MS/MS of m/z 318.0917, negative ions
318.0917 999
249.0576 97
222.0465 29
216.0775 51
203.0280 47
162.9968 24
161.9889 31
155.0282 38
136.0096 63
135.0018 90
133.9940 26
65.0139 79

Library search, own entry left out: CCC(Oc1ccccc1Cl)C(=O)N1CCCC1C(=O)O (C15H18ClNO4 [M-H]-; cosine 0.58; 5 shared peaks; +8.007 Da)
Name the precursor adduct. [M-H]-
Assigned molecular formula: C15H17N3O3S
Formula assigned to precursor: C15H16N3O3S-
Main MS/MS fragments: 203.0280 C10H7N2OS-; 161.9889 C7H2N2OS-; 136.0096 C6H4N2S-; 135.0018 C6H3N2S-
Note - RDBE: 9
Molecular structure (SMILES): Cc1c(C(=O)N2CCOCC2)sc(NC(=O)C2CC2)c1C#N
MS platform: Orbitrap ID-X
Which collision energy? stepped or merged NCE 20/60
